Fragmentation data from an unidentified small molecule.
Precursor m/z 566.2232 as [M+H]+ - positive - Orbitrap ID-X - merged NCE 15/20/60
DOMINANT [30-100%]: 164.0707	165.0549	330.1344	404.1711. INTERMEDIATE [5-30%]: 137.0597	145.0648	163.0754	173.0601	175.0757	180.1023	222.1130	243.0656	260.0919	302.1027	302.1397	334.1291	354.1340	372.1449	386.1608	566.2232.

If [M+H]+ is correct, the neutral compound is 566.2232 - 1.0073 = 565.2159 Da.
Even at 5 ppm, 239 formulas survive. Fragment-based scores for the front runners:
C27H35NO12 0.0 ppm, 100%
C22H32N9O7P -0.5 ppm, 100%
C28H34ClF2N3O5 +0.7 ppm, 100%
Tied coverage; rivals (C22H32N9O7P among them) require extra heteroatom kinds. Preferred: C27H35NO12, 0.0 ppm, RDBE 11.
Product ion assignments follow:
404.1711 C21H26NO7+, loss of an anhydrohexose (C6H10O5)
372.1449 C20H22NO6+, loss of C7H14O6
330.1344 C18H20NO5+, loss of C9H16O7
302.1397 C17H20NO4+, loss of C10H16O8
302.1027 C16H16NO5+, loss of C11H20O7
260.0919 C14H14NO4+, loss of C13H22O8
222.1130 C12H16NO3+, loss of C15H20O9
165.0549 C9H9O3+, loss of C18H27NO9
164.0707 C9H10NO2+, loss of C18H26O10
Product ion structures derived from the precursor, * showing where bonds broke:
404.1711 *OC1OC=C(C(=O)OC)C(CC2c3cc(O)c(O)cc3CCN2C(C)=O)C1C=C
222.1130 *CC1c2cc(O)c(O)cc2CCN1C(C)=O
165.0549 *C1OC=C(C(=O)OC)C(*)C1C=C
164.0707 *C1c2cc(O)c(O)cc2CCN1*
Result: Ipecoside | C27H35NO12 | C(=C)C1C(OC2OC(CO)C(O)C(O)C2O)OC=C(C(=O)OC)C1CC1c2cc(O)c(O)cc2CCN1C(C)=O
